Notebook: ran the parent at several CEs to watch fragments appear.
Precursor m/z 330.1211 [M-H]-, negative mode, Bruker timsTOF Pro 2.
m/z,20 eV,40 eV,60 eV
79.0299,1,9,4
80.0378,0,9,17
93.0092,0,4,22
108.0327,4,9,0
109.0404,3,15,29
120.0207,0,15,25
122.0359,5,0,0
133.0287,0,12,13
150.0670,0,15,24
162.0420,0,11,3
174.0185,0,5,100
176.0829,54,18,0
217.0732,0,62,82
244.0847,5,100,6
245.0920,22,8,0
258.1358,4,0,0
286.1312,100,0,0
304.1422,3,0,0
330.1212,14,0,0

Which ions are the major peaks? 286.1312 C14H16N5O2-, 244.0847 C11H10N5O2-, 176.0829 C9H10N3O-, 150.0670 C7H8N3O-, 120.0207 C5H2N3O-, 109.0404 C5H5N2O-, 93.0092 C4HN2O-, 80.0378 C4H4N2-. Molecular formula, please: C15H17N5O4. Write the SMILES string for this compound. CC(C)C(NC(=O)c1cnc(C(=O)O)cn1)c1nc(C2CC2)no1.
